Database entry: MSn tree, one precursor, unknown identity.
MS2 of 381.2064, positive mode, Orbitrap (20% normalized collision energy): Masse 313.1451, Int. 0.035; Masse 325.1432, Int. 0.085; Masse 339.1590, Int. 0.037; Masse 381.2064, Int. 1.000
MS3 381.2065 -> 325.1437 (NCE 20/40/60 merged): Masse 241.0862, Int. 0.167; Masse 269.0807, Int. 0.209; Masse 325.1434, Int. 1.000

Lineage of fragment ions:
C24H29O4+ -(C4H8)-> C20H21O4+
{"adduct": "[M+H]+", "formula": "C24H28O4", "smiles": "C=CC(C)(C)c1cc2c(O)c3c(c(C(C)(C)C=C)c2oc1=O)OC(C)(C)C=C3", "name": "Clausarin"}
